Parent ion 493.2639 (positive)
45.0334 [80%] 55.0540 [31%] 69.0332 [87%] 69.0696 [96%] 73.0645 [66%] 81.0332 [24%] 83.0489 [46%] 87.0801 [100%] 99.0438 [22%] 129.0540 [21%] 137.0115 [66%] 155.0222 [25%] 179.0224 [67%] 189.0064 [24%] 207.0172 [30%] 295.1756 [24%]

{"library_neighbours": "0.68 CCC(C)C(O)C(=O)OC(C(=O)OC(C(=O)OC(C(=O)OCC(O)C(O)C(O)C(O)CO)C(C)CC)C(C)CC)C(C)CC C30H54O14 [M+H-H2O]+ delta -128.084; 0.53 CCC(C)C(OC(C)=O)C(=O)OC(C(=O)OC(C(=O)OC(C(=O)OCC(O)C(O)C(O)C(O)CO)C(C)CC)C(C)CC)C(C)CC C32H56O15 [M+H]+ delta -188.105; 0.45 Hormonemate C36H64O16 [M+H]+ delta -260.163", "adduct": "[M+H-H2O]+", "formula": "C23H42O12", "class": "Organic acids and derivatives > Peptidomimetics > Depsipeptides", "groups": "ester, alcohol", "smiles": "CCC(C)C(O)C(=O)OC(C(=O)OC(C(=O)OCC(O)C(O)C(O)C(O)CO)C(C)CC)C(C)C", "instrument": "Orbitrap ID-X", "collision_energy": "NCE 60"}
